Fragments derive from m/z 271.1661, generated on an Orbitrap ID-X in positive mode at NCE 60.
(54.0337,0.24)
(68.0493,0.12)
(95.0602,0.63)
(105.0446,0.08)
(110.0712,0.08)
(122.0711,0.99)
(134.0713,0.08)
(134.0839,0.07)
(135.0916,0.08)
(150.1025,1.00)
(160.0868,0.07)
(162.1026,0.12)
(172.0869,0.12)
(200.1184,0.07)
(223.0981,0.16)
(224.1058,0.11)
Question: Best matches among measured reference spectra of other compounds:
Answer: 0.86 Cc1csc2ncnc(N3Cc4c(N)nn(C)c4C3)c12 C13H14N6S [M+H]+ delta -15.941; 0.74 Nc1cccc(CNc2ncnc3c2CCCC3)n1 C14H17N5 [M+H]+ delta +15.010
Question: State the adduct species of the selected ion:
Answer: [M+H]+
Question: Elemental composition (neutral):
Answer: C14H18N6
Question: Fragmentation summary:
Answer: 224.1058 C13H12N4+; 223.0981 C13H11N4+; 172.0869 C10H10N3+; 162.1026 C9H12N3+; 150.1025 C8H12N3+; 134.0713 C7H8N3+; 122.0711 C6H8N3+; 95.0602 C5H7N2+
Question: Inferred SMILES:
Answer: c1nc2c(c(N3Cc4c(N)nn(C)c4C3)n1)CCCC2
Question: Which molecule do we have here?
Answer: 1-methyl-5-(5,6,7,8-tetrahydroquinazolin-4-yl)-1H,4H,5H,6H-pyrrolo[3,4-c]pyrazol-3-amine
